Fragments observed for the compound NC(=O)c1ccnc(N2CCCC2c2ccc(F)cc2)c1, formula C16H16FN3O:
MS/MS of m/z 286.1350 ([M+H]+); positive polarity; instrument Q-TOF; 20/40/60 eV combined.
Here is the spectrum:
mass/charge | Abund | ion
----- | ----- | -----
286.1357 | 100.0 | C16H17FN3O+
190.0984 | 9.6 | C10H12N3O+
150.0693 | 15.0 | 
149.0769 | 37.1 | C10H10F+
134.0534 | 9.2 | C9H7F+
133.0445 | 6.5 | C9H6F+
129.0704 | 5.6 | C10H9+
109.0456 | 54.3 | C7H6F+
Ion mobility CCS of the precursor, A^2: 166.5
